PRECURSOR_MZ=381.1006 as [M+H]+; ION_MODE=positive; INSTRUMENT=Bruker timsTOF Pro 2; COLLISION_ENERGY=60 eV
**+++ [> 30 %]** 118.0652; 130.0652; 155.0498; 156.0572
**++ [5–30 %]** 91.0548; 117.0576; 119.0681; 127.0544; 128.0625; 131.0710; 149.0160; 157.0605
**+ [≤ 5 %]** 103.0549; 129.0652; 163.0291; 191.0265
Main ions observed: 155.0498 C11H7O+; 149.0160 C9H6Cl+; 130.0652 C9H8N+; 128.0625 C10H8+; 127.0544 C10H7+; 118.0652 C8H8N+; 117.0576 C8H7N+; 91.0548 C7H7+. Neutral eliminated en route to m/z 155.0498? C10H11ClN2O2. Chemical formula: C21H17ClN2O3. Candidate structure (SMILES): NC(=O)C1Cc2ccccc2N1C(=O)COc1ccc(Cl)c2ccccc12.
